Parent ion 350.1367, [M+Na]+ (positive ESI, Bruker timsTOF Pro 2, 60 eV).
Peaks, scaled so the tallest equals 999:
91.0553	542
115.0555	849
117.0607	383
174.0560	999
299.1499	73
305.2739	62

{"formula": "C19H21NO4", "smiles": "c1cc(Oc2ccccc2)ccc1C(=O)N1CC(OC)CC1CO"}
